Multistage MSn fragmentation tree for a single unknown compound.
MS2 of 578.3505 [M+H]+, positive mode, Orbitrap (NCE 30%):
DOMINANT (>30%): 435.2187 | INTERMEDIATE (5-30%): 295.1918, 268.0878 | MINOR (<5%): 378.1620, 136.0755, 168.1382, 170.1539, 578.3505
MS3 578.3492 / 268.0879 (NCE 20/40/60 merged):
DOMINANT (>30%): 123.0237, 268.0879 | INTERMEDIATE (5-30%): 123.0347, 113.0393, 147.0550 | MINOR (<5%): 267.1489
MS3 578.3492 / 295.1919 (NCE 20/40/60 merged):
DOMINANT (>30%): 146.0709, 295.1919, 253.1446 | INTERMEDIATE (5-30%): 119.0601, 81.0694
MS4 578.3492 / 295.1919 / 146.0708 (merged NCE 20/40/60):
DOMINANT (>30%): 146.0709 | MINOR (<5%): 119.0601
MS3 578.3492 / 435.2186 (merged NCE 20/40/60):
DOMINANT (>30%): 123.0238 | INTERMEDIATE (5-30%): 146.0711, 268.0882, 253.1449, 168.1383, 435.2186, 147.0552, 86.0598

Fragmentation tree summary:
C33H45FN5O3+, minus C18H34N2O2 gives C15H11FN3O+
C33H45FN5O3+, minus C15H22FNO3 gives C18H23N4+
C33H45FN5O3+, minus C8H17NO gives C25H28FN4O2+
Question: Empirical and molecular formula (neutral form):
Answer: C33H44FN5O3
Question: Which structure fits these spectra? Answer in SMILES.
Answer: CC(C)NC(=O)C1CCC(n2c(NC(=O)c3ccc(F)cc3)nc3ccc(CN4CCC(C(C)(C)O)CC4)cc32)CC1
Question: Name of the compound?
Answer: Belizatinib
